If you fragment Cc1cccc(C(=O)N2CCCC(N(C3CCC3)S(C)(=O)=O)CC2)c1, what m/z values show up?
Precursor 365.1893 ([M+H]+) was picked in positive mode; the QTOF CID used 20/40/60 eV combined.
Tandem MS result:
365.1903:24 311.1429:6 216.1389:37 119.0497:100 91.0546:42
